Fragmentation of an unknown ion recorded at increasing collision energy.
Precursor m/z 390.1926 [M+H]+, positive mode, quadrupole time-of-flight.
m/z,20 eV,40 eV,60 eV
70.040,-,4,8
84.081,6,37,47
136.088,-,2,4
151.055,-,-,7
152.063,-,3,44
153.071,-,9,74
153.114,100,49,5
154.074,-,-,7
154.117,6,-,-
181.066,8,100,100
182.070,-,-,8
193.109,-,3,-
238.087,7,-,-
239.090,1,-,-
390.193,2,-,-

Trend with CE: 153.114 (C7H13N4+) dominant early, 181.066 (C13H9O+) dominant late.
fragments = 181.066 C13H9O+, 153.114 C7H13N4+, 153.071 C12H9+, 152.063 C12H8+, 84.081 C5H10N+
formula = C22H23N5O2
smiles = O=C(NCC(=O)N1CCCCC1c1nc[nH]n1)c1ccc(-c2ccccc2)cc1
